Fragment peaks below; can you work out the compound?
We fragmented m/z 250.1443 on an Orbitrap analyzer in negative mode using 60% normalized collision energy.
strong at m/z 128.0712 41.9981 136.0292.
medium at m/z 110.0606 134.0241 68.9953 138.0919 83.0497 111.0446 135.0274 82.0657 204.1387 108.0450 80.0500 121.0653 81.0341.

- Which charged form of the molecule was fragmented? [M-H]-
- What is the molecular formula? C14H21NO3
- Which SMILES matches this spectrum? C1CCC2(C1)CC2C(=O)NC1(C(=O)O)CCCC1
